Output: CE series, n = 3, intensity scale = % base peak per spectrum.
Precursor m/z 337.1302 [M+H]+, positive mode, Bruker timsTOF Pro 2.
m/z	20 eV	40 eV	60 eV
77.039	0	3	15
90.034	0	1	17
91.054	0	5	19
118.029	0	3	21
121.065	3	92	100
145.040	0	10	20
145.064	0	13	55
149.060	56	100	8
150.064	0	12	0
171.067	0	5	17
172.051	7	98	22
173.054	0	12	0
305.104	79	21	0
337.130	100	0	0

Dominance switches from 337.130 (C18H17N4O3+) to 121.065 (C8H9O+) across the collision energy range.
Question: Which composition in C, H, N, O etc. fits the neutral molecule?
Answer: C18H16N4O3
Question: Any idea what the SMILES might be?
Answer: COC(=O)c1ccc(CNC(=O)c2ccc(-n3cncn3)cc2)cc1
